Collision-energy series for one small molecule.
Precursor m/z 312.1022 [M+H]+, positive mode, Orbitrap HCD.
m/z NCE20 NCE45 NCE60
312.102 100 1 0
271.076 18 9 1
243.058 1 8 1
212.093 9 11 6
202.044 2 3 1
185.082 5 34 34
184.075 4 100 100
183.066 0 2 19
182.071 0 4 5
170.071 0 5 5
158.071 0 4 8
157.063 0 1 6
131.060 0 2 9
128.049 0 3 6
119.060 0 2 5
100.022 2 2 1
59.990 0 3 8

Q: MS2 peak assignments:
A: 271.076 C12H11N6S+
Q: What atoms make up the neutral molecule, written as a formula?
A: C14H13N7S
Q: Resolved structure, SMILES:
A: CC1=Nn2c(nnc2-c2cnn(-c3ccccc3)c2N)SC1
